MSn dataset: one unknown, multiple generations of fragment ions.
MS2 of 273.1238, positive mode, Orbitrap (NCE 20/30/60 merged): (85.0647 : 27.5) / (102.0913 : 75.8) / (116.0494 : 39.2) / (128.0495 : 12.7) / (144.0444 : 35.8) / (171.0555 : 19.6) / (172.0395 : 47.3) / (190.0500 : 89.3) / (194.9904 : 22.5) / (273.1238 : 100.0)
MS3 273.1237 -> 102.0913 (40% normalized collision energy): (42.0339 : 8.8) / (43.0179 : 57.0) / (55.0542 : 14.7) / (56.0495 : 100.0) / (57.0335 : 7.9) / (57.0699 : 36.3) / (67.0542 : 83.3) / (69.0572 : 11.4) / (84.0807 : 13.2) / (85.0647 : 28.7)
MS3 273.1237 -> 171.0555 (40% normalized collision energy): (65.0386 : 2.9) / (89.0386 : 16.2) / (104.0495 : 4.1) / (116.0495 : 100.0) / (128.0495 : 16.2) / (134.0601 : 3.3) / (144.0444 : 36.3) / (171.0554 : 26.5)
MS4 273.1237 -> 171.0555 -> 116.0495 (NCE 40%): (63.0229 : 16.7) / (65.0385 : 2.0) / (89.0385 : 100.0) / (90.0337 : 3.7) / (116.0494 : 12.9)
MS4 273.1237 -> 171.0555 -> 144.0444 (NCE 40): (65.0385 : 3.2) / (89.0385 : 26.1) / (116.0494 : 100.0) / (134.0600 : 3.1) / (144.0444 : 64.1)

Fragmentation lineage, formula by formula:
C15H17N2O3+ -(C10H5NO2)-> C5H12NO+
C15H17N2O3+ -(C5H10O2)-> C10H7N2O+ -(C2HNO)-> C8H6N+
C15H17N2O3+ -(C5H10O2)-> C10H7N2O+ -(CHN)-> C9H6NO+
Adduct: [M+H]+
Formula: C15H16N2O3
Smiles: O=C(NCC1CCCO1)c1c[nH]c2ccccc2c1=O
